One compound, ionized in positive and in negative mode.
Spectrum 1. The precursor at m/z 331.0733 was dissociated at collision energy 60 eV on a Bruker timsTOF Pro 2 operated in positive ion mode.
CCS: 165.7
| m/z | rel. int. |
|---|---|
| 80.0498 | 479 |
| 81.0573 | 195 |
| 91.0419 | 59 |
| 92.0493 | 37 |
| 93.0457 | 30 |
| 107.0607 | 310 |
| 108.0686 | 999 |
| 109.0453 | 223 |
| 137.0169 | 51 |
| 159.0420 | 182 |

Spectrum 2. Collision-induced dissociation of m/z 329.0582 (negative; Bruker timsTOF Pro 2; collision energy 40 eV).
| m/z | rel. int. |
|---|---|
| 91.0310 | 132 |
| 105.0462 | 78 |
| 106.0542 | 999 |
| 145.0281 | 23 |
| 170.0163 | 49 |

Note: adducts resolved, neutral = 330.0660 from 331.0733 as [M+H]+; 330.0655 from 329.0582 as [M-H]-.
{"formula": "C14H13F3N2O2S", "fragments": "from the [M-H]- precursor, 105.0462 C6H5N2-", "smiles": "c1(C)ncccc1NS(=O)(=O)Cc1ccccc1C(F)(F)F"}
